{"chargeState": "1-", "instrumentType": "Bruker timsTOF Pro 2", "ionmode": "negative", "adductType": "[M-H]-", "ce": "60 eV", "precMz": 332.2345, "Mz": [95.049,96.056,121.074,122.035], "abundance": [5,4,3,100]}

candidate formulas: C19H31N3O2 (+0.4 ppm), C17H36NO3P (-4.5 ppm), C12H28FN9O (+5.1 ppm); 10 CHNOPSFCl formulas within 10 ppm
formula: C19H31N3O2
precursor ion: C19H30N3O2-
fragments: 122.035 C5H4N3O-, 96.056 C4H6N3-, 95.049 C6H7O-
smiles: C1(CCCC(=O)Nc2cn(C3CCOCC3)nc2C)CCCCC1
name: 4-cyclohexyl-N-[3-methyl-1-(oxan-4-yl)-1H-pyrazol-4-yl]butanamide
